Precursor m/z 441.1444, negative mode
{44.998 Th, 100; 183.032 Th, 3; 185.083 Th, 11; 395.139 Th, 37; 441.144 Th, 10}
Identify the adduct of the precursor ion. [M+HCOO]-
Exact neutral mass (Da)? 396.1465
Predicted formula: C20H21ClN6O
Assigned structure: O=C(NCCn1nc(-c2cnccn2)cc1C1CC1)NCc1ccc(Cl)cc1
Which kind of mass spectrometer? Orbitrap ID-X
Which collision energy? NCE 15
